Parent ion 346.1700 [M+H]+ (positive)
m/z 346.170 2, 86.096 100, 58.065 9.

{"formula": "C17H23N5OS", "groups": "tertiary amine, benzene ring", "smiles": "CCC(Oc1ccccc1)c1nn2c(CN(CC)CC)nnc2s1", "instrument": "Orbitrap ID-X", "collision_energy": "merged NCE 15/20/30/60"}
